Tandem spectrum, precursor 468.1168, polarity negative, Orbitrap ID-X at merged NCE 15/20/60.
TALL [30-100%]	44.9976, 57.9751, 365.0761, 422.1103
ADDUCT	[M+HCOO]-
PRECURSOR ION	C22H22N5O3S2-
FORMULA	C21H21N5OS2
SMILES	CC(=O)CSc1nnc(-c2sc3nc(C)cc(C)c3c2N)n1Cc1ccccc1
